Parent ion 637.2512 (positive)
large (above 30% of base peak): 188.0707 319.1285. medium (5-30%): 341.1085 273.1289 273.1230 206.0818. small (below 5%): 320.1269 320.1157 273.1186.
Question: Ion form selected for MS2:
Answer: [2M+H]+
Question: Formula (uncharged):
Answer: C16H18N2O5
Question: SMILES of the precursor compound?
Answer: O=C(O)C1OCCC1NC(=O)c1cccc(N2CCCC2=O)c1
Question: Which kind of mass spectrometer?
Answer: Bruker timsTOF Pro 2
Question: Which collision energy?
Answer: stepped 20/40/60 eV
Question: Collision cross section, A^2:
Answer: 230.6
